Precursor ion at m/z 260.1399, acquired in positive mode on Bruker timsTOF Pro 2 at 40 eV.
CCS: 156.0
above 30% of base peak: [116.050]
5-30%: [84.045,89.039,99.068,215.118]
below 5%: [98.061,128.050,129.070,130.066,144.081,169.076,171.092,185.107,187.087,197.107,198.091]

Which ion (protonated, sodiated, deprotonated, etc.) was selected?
[M+H]+
Predicted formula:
C14H17N3O2
functional_groups:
amide, tertiary amine, nitrile, benzene ring, morpholine
Assigned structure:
CC1OCCN(Cc2ccccc2C#N)C1C(N)=O
